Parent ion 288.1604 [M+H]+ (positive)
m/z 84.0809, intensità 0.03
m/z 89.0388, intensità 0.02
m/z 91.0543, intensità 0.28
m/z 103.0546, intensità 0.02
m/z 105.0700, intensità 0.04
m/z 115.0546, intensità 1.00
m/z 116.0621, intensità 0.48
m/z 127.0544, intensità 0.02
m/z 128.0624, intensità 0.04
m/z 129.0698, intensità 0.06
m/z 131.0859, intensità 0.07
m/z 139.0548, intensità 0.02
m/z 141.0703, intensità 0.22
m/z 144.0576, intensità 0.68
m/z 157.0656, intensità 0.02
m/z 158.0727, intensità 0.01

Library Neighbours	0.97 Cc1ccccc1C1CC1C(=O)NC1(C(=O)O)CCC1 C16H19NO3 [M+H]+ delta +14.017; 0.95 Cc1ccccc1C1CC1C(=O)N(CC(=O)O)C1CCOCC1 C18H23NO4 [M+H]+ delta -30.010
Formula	C17H21NO3
Smiles	C1CC1C(C)(NC(=O)C1CC1c1ccccc1C)C(=O)O
Instrument	Bruker timsTOF Pro 2
Collision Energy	60 eV
Ccs	171.0
